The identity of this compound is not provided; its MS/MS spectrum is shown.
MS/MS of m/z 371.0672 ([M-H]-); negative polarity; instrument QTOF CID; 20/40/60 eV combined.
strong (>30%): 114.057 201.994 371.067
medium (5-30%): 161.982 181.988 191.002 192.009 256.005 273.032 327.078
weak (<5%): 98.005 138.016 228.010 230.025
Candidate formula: C16H15F3N2O3S. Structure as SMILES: O=C(O)C1CCN(C(=O)CCc2nc3cc(C(F)(F)F)ccc3s2)C1.
